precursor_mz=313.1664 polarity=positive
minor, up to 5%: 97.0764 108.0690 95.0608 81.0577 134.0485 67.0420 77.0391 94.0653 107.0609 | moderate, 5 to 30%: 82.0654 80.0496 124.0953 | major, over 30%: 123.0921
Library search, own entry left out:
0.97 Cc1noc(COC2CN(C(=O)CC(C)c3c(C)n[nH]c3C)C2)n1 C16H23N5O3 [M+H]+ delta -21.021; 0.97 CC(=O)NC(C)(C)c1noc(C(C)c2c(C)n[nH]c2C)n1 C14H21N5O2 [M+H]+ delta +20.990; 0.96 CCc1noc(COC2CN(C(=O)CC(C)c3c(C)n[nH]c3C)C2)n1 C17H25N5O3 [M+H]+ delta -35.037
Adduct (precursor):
[M+H]+
Possible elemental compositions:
C17H20N4O2 (+1.6 ppm), C13H25FO7 (+2.2 ppm), C17H28OS2 (+3.1 ppm), C9H24N6O4S (+3.7 ppm), C14H24N4O2S (-9.2 ppm); 30 CHNOPSFCl formulas within 10 ppm
Elemental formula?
C17H20N4O2
Peak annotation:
123.0921 C7H11N2+; 108.0690 C6H8N2+; 97.0764 C5H9N2+; 95.0608 C5H7N2+; 80.0496 C5H6N+
Top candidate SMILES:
COc1ccccc1-c1noc(CC(C)c2c(C)n[nH]c2C)n1
MS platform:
Bruker timsTOF Pro 2
Energy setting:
60 eV
Collision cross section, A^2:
171.1
